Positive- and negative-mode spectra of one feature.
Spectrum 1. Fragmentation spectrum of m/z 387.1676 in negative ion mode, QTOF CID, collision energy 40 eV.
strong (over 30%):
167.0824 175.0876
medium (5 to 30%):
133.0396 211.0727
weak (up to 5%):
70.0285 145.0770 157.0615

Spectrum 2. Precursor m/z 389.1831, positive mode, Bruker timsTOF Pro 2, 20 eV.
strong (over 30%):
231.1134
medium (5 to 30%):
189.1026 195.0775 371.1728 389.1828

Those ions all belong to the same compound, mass 388.1749 from 387.1676 as [M-H]-; 388.1758 from 389.1831 as [M+H]+.
{"formula": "C19H24N4O5", "fragments": "from the [M+H]+ precursor, 371.1728 C19H23N4O4+; 231.1134 C13H15N2O2+; 195.0775 C9H11N2O3+; 189.1026 C11H13N2O+", "smiles": "CCCn1c(=O)n(CCC(=O)N2CCNC(=O)C2CC(=O)O)c2ccccc21"}
